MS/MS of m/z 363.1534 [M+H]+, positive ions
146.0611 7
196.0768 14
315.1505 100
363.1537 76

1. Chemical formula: C22H22N2OS
2. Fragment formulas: 315.1505 C21H19N2O+; 196.0768 C13H10NO+; 146.0611 C9H8NO+
3. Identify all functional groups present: amide; thioether; benzene ring; pyridine
4. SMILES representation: CSCc1cccc(NC(=O)c2cccc(-c3ccccn3)c2C)c1C
5. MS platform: Bruker timsTOF Pro 2
6. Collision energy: 20 eV
7. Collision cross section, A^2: 179.9
